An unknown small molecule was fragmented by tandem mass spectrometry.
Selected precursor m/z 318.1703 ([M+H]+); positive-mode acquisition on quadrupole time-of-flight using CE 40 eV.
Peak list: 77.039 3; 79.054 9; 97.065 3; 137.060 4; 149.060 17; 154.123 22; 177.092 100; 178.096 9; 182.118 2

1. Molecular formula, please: C18H23NO4
2. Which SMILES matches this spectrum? CC(C)(C(=O)NC1CC2CCC1O2)c1ccc2c(c1)OCCO2
